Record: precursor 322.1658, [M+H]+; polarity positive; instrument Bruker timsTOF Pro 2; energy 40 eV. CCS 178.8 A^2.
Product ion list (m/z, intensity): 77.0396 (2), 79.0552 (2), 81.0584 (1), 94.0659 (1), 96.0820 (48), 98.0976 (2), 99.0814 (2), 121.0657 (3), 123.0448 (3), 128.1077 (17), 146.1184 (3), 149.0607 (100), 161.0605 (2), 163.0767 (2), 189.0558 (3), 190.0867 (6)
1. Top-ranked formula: C17H23NO5
2. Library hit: 2-(2,3-dihydro-1,4-benzodioxin-6-yl)-1-[4-hydroxy-4-(methoxymethyl)piperidin-1-yl]ethan-1-one
3. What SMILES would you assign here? COCC1(O)CCN(C(=O)Cc2ccc3c(c2)OCCO3)CC1
